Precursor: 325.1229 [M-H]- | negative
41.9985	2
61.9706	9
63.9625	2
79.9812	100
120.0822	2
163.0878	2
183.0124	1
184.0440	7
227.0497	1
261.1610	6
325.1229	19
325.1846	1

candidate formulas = C15H22N2O4S (+0.5 ppm), C14H24ClFO5 (+1.7 ppm), C14H20FN4O2P (-1.9 ppm), C8H19F5N6S (-3.2 ppm); 27 CHNOPSFCl formulas within 5 ppm
formula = C15H22N2O4S
smiles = Cc1cc(C(=O)NC2CCCOCC2)cc(S(N)(=O)=O)c1C
instrument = Orbitrap ID-X
collision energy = 45% (normalized)
